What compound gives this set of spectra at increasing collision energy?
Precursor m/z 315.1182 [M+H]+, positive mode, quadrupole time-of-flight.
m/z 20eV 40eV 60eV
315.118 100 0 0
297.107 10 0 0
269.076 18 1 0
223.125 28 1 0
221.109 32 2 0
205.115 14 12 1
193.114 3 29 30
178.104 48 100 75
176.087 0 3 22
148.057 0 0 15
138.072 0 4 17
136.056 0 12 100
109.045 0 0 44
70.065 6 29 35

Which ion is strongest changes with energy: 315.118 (C14H20FN2O3S+) at the low end, 136.056 (C8H7FN+) at the high end.
Q: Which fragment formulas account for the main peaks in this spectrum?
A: 297.107 C14H18FN2O2S+; 269.076 C12H14FN2O2S+; 223.125 C12H19N2S+; 221.109 C12H14FN2O+; 205.115 C12H14FN2+; 193.114 C11H14FN2+; 178.104 C11H13FN+; 176.087 C11H11FN+
Q: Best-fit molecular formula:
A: C14H19FN2O3S
Q: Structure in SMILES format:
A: CCS(=O)(=O)NC1CCCN(c2cc(C)ccc2F)C1=O
